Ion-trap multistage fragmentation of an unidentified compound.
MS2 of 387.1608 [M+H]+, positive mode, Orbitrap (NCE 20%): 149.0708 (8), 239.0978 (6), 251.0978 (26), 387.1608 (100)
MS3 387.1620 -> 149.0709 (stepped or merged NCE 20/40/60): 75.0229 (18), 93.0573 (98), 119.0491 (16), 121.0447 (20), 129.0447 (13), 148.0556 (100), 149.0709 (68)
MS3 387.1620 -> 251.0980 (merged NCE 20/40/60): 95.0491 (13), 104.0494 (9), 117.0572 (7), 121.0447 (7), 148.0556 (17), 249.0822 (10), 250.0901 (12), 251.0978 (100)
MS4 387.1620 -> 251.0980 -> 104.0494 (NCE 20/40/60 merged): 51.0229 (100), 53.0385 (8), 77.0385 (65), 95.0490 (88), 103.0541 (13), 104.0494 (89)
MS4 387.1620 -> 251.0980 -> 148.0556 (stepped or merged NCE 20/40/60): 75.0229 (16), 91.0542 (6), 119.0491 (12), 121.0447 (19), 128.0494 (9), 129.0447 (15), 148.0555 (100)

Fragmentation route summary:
C23H20FN4O+ -(C15H11FN2)-> C8H9N2O+
C23H20FN4O+ -(C7H8N2O)-> C16H12FN2+ -(C9H6FN)-> C7H6N+
1. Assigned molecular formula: C23H19FN4O
2. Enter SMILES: O=C(Cc1cccnc1)NCc1cn(-c2ccccc2)nc1-c1ccc(F)cc1
